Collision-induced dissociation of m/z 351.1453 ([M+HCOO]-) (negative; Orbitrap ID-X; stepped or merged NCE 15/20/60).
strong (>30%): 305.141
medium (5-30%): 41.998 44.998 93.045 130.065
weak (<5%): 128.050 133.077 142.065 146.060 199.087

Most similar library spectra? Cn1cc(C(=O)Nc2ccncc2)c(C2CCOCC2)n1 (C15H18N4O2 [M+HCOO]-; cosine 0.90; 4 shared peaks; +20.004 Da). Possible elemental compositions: C13H18F4N4 (+1.1 ppm), C18H18N4O (-3.1 ppm), C12H23ClF4N2 (-4.9 ppm); 14 CHNOPSFCl formulas within 5 ppm. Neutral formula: C18H18N4O. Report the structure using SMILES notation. O=C(Cc1c[nH]c2ccccc12)NC1CN(c2ccccn2)C1.
